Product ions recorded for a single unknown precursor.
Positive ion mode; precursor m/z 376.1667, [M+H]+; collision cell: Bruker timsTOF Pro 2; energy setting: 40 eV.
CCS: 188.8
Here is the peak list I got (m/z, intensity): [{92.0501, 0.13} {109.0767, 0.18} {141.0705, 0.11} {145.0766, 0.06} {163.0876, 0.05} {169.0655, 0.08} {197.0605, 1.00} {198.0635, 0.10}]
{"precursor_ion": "C22H22N3O3+", "formula": "C22H21N3O3", "smiles": "O=C(CCNC(=O)c1cccc(Oc2ccccc2)c1)NCc1ccccn1"}
